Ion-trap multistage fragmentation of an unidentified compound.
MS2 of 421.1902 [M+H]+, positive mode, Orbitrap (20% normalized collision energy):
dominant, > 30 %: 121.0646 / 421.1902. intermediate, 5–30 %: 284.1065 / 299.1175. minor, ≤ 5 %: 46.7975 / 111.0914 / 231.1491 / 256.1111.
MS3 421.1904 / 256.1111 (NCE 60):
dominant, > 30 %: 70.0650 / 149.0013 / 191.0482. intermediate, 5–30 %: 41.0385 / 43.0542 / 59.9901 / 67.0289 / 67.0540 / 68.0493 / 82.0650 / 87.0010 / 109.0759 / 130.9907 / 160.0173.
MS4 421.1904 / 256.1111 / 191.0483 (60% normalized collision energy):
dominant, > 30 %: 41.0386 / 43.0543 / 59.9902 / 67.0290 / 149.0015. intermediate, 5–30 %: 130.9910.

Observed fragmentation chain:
C20H29N4O4S+, minus C9H11NO2 gives C11H18N3O2S+
{"formula": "C20H28N4O4S", "smiles": "O(C)c1ccccc1CNC(=O)C1CCN(S(=O)(=O)c2cn(C(C)C)cn2)CC1", "name": "N-[(2-METHOXYPHENYL)METHYL]-1-{[1-(PROPAN-2-YL)-1H-IMIDAZOL-4-YL]SULFONYL}PIPERIDINE-4-CARBOXAMIDE"}
